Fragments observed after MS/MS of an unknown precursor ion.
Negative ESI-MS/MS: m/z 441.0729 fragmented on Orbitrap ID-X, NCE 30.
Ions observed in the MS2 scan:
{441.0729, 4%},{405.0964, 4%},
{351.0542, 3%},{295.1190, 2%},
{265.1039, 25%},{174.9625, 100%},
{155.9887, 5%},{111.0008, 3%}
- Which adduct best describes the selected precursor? [M-H]-
- Determine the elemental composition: C21H21ClF2O4S
- Proposed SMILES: O=C(O)CCC1CCC(c2cc(F)ccc2F)(S(=O)(=O)c2ccc(Cl)cc2)CC1
